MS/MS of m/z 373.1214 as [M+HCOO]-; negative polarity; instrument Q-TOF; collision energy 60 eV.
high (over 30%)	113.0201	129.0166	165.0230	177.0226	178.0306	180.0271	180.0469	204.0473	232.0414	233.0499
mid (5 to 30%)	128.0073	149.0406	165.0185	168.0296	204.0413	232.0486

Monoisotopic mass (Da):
328.1235
Which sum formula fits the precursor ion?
C16H19F2N2O6-
Best-fit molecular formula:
C15H18F2N2O4
What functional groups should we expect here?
amide, alcohol, methoxy, benzene ring, piperidine, aryl fluoride
Candidate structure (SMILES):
COc1c(F)ccc(F)c1C(=O)N1CCCC(O)(CC(N)=O)C1
